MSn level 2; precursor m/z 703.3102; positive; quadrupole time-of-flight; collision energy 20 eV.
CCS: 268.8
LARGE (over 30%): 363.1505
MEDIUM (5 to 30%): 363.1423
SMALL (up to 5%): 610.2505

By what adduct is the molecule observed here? [2M+Na]+
Monoisotopic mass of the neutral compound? 340.1609
Which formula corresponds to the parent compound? C20H24N2OS
What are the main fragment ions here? 363.1505 C20H24N2NaOS+
